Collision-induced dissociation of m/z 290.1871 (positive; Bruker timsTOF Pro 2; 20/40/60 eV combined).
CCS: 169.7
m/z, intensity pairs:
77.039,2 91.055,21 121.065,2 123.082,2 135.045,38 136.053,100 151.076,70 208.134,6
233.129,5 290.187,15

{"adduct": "[M+H]+", "neutral_mass": "289.1790", "precursor_ion": "C16H24N3O2+", "fragments": "151.076 C9H11O2+; 135.045 C8H7O2+; 91.055 C7H7+", "diagnostic_ions": "91.055 = benzyl/tropylium; 77.039 = phenyl", "formula": "C16H23N3O2", "rdbe": "7", "groups": "methoxy; secondary amine; benzene ring; pyrazole", "smiles": "C(C(C)NCc1cccc(OC)c1OC)n1cc(C)cn1"}
